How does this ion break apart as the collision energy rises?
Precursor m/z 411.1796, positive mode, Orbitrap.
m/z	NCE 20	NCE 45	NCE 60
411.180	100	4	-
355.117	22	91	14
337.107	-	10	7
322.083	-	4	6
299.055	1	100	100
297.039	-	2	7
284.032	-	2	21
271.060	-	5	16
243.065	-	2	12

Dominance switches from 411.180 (C24H27O6+) to 299.055 (C16H11O6+) across the collision energy range.
Adduct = [M+H]+
Fragments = 355.117 C20H19O6+, 337.107 C20H17O5+, 299.055 C16H11O6+, 284.032 C15H8O6+, 271.060 C15H11O5+, 243.065 C14H11O4+
Formula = C24H26O6
Class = Benzopyrans
Smiles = COc1c(O)cc2oc3cc4c(c(O)c3c(=O)c2c1CC=C(C)C)CCC(C)(C)O4
Name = 3-isomangostin
Reported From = Garcinia mangostana, Garcinia morella, Garcinia dulcis
